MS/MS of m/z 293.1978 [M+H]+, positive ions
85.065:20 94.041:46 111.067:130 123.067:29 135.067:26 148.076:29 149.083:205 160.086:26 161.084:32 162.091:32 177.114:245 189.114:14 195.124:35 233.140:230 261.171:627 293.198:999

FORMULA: C15H24N4O2
FRAGMENTS: 261.171 C14H21N4O+, 233.140 C12H17N4O+, 177.114 C9H13N4+
SMILES: COC1(CNc2nccc(NC3CCCOC3)n2)CCC1
INSTRUMENT: Bruker timsTOF Pro 2
COLLISION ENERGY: stepped 20/40/60 eV
CCS: 176.0
